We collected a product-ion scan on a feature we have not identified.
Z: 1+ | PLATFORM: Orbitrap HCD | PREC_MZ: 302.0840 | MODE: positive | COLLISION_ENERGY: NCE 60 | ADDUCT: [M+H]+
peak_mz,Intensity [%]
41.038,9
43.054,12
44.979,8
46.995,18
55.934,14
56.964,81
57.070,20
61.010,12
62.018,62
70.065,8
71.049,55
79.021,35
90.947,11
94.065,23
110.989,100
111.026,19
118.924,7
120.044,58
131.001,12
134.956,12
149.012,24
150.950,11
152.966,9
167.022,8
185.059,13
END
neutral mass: 301.0773
fragments: 185.059 C12H9O2+; 120.044 C7H6NO+; 110.989 C5H3OS+; 94.065 C6H8N+; 71.049 C4H7O+; 57.070 C4H9+; 43.054 C3H7+; 41.038 C3H5+
diagnostic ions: 57.070 = butyl cation
formula: C16H15NO3S
groups: amide; ketone; benzene ring; thiophene
smiles: O=C(c1ccc(NC(=O)C2CCCO2)cc1)c1cccs1
